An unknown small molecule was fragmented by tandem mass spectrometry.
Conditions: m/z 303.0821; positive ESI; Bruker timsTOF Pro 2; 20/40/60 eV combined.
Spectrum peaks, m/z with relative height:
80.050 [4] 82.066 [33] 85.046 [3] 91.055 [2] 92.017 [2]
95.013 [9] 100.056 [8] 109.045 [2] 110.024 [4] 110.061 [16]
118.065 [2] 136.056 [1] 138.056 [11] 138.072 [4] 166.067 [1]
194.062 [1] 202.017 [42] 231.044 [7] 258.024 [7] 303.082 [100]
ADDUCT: [M+H]+
FORMULA: C12H15FN2O4S
GROUPS: amide, sulfonamide, furan
SMILES: O=C(c1ccc(S(=O)(=O)N(C)C)o1)N1CCC=C(F)C1
